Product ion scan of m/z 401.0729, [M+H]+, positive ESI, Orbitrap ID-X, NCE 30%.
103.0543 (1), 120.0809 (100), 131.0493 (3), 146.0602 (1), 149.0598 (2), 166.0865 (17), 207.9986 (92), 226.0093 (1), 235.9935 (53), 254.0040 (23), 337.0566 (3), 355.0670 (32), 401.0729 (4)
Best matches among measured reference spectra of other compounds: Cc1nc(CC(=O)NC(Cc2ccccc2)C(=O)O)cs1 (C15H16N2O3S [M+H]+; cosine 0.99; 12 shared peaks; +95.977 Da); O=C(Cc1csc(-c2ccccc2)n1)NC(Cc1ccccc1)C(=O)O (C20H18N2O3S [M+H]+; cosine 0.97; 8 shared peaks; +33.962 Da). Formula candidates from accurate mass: C15H20ClF3N2OS2 (-0.4 ppm), C23H10F2N2O3 (-0.8 ppm), C18H16N4O3S2 (-1.9 ppm), C20H17ClN2O3S (+2.0 ppm); 125 CHNOPSFCl formulas within 5 ppm. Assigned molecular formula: C20H17ClN2O3S. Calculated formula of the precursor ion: C20H18ClN2O3S+. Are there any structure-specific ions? 120.0809 = phenylalanine immonium. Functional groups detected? carboxylic acid; amide; benzene ring; thiazole; aryl chloride. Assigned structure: O=C(Cc1csc(-c2ccc(Cl)cc2)n1)NC(Cc1ccccc1)C(=O)O.
